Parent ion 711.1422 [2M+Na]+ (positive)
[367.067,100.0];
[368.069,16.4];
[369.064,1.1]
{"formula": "C16H16N4OS2", "instrument": "Bruker timsTOF Pro 2", "collision_energy": "40 eV", "ccs": "254.8"}
